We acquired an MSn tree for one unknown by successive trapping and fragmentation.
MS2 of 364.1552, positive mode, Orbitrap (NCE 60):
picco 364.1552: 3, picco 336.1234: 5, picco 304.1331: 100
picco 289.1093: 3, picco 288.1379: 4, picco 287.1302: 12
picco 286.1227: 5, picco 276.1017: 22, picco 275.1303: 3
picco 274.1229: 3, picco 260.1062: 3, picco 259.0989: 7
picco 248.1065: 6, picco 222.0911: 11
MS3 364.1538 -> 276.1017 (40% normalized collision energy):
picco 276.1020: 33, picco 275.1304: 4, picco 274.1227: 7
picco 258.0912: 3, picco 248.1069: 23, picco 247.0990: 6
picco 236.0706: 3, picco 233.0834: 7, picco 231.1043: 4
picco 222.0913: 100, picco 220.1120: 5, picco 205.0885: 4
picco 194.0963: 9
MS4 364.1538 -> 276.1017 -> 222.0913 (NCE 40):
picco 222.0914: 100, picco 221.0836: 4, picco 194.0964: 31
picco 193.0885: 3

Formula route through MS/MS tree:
C22H22NO4+ -(C4H8O2)-> C18H14NO2+ -(C3H2O)-> C15H12NO+
Question: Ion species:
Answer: [M+H]+
Question: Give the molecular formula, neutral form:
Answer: C22H21NO4
Question: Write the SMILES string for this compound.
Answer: COC(=O)C(O)c1c(C)nc2ccccc2c1-c1ccc2c(c1)CCCO2
